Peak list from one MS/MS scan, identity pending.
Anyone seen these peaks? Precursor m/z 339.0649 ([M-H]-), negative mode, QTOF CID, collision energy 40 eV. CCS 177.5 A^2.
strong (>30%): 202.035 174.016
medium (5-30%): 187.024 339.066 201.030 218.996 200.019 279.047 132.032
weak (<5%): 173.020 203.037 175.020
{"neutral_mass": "340.0718", "formula": "C13H11F3N6S", "rdbe": "10", "groups": "aniline nitrogen, thiazole, pyrimidine, trifluoromethyl", "name": "N-[(2-cyclopropyl-1,3-thiazol-4-yl)methyl]-5-(trifluoromethyl)-[1,2,4]triazolo[1,5-a]pyrimidin-7-amine", "smiles": "FC(F)(F)c1cc(NCc2csc(C3CC3)n2)n2ncnc2n1"}
